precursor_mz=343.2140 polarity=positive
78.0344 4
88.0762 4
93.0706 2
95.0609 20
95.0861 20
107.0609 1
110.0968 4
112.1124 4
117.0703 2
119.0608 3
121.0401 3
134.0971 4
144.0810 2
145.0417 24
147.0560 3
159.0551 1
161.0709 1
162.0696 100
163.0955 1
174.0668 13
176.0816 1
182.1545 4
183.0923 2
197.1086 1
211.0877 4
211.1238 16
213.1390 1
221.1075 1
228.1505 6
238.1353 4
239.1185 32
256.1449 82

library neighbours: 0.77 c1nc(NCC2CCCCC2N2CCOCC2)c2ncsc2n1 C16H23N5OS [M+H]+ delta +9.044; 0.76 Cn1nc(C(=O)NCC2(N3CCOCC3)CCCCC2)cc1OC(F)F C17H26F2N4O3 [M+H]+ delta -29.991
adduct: [M+H]+
neutral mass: 342.2056
candidate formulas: C9H27FN10OS (-2.0 ppm), C19H26N4O2 (+3.4 ppm), C13H31ClN4O4 (+9.8 ppm); 32 CHNOPSFCl formulas within 10 ppm
formula: C19H26N4O2
precursor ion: C19H27N4O2+
groups: tertiary amine; pyridine; morpholine; pyrimidine
smiles: c1c(NCC2(N3CCOCC3)CCCCC2)nc2ccccn2c1=O
instrument: Bruker timsTOF Pro 2
collision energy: 40 eV
ccs: 178.8
